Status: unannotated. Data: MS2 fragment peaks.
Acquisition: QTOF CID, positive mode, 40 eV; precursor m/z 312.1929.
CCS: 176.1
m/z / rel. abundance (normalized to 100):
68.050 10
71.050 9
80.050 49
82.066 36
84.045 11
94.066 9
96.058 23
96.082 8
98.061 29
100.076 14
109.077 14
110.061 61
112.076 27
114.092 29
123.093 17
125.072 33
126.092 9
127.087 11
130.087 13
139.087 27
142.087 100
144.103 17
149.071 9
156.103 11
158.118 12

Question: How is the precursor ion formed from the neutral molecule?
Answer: [M+H]+
Question: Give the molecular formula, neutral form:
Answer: C15H25N3O4
Question: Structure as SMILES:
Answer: C(OC)C1CC(OC)CN1C(=O)COc1c(C)nn(C)c1C
